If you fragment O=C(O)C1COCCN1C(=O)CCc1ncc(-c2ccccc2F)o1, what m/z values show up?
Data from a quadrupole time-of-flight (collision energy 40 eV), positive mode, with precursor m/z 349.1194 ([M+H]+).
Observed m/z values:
[
x = 176.0512, int = 100
x = 218.0619, int = 48
x = 121.0456, int = 42
x = 190.0670, int = 10
x = 135.0612, int = 6
]
Collision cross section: 180.1
